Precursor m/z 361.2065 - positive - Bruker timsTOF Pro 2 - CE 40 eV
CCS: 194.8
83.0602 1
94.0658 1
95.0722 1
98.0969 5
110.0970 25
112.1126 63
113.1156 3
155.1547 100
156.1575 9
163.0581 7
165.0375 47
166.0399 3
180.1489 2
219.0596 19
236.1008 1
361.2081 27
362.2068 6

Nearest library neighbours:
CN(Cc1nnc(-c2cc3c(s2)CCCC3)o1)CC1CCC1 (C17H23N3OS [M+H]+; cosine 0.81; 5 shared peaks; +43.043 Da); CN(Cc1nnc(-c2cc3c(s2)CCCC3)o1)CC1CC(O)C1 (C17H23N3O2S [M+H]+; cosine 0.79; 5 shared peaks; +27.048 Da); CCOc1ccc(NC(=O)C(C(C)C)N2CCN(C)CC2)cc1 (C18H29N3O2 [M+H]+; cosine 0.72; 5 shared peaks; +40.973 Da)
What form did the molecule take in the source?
[M+H]+
Which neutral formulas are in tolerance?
C20H34Cl2O (+1.5 ppm), C19H28N4OS (+2.3 ppm), C11H24N10O4 (+2.8 ppm); 43 CHNOPSFCl formulas within 10 ppm
Elemental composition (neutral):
C19H28N4OS
Q: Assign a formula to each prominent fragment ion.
219.0596 C11H11N2OS+, 155.1547 C9H19N2+, 112.1126 C7H14N+, 110.0970 C7H12N+, 98.0969 C6H12N+
Anyone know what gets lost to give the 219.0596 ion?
C8H18N2
Degree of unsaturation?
8
Putative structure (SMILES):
CN1CCCC(CN(C)Cc2nnc(-c3cc4c(s3)CCCC4)o2)C1
